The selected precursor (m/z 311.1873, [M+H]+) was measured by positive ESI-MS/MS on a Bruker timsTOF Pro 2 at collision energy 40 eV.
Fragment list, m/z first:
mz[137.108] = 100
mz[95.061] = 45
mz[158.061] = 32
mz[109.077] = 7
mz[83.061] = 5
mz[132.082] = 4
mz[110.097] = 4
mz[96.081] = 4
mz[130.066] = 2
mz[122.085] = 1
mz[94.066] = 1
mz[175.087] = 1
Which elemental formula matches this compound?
C18H22N4O
2D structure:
CC(C)C(NC(=O)c1cn(C)c2ccccc12)c1cnn(C)c1
